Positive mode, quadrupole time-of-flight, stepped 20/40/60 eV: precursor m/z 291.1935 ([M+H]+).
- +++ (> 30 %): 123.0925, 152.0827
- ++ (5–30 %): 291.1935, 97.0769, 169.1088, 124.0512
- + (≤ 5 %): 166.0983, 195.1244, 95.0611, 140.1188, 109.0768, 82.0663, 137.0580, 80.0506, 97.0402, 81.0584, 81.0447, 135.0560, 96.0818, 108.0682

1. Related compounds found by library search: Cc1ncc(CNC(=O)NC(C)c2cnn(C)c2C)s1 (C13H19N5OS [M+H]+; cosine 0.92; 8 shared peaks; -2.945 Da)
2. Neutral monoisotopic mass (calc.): 290.1855
3. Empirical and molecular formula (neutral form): C14H22N6O
4. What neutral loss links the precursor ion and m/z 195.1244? C5H8N2
5. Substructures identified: urea; pyrazole
6. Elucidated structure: c1(CC)nn(C)cc1NC(=O)NC(C)c1cnn(C)c1C
